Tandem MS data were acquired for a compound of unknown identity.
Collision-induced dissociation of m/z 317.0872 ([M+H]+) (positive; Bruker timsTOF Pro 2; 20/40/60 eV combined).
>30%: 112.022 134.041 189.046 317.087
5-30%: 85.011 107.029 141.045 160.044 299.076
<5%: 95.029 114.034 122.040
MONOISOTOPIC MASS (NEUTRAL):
316.0794
Which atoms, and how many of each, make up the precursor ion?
C15H14FN4OS+
Which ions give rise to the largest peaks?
299.076 C15H12FN4S+; 189.046 C10H6FN2O+; 160.044 C9H5FN2+; 141.045 C9H5N2+; 112.022 C5H6NS+; 95.029 C6H4F+
How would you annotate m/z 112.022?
C5H6NS+
Neutral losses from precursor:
H2O (water) to 299.076
What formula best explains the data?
C15H13FN4OS
Q: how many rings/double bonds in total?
11
Substructures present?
amide, benzene ring, pyrazole, thiazole, aryl fluoride
Compound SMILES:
O=C(NCCc1cscn1)c1ccn(-c2ccccc2F)n1
